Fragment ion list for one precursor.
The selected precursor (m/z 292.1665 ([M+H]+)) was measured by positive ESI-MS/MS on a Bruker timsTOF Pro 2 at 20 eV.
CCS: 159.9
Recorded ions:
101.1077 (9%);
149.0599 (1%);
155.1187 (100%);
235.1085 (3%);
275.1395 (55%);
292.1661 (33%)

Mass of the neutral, [M+H]+ basis: 292.1665 - 1.0073 = 291.1592 Da
15 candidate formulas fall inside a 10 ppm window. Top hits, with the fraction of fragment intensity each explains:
C8H21N9OS +0.8 ppm, 100%
C15H21N3O3 +3.2 ppm, 100%
C10H22ClN7O +6.1 ppm, 100%
C8H18FN9O2 +8.5 ppm, 100%
Candidate C15H21N3O3 preferred (+3.2 ppm, RDBE 7); candidates such as C8H21N9OS achieve the same coverage only with more heteroatom kinds.
Annotated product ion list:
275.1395 C15H19N2O3+, loss of ammonia (H3N)
235.1085 C12H15N2O3+, loss of C3H7N
155.1187 C8H15N2O+, loss of C7H7NO2
101.1077 C5H13N2+, loss of C10H9NO3
Proposed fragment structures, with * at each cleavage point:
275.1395 *C(=O)c1ccc(OCCC(=O)N2CCNCC2C)cc1
155.1187 *CCC(=O)N1CCNCC1C
101.1077 *N1CCNCC1C
Answer: 4-[3-(2-methylpiperazin-1-yl)-3-oxopropoxy]benzamide; C15H21N3O3; CC1CNCCN1C(=O)CCOc1ccc(C(N)=O)cc1
